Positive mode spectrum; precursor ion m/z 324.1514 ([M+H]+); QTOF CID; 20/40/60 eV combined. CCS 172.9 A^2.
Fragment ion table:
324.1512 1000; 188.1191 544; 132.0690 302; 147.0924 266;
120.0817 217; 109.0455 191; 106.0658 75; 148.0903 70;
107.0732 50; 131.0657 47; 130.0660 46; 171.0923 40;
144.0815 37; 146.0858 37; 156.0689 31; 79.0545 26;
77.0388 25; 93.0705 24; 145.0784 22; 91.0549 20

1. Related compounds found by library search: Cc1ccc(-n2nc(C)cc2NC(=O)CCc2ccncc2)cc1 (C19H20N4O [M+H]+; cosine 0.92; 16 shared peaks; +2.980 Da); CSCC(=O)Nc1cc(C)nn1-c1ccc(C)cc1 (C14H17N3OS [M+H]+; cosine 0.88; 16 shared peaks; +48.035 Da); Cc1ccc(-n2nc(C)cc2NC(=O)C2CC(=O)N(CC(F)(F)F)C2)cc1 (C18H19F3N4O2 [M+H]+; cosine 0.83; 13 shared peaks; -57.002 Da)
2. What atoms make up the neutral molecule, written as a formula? C19H18FN3O
3. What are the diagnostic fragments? 109.0455 = fluorobenzyl; 77.0388 = phenyl
4. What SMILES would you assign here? Cc1ccc(-n2nc(C)cc2NC(=O)Cc2ccccc2F)cc1
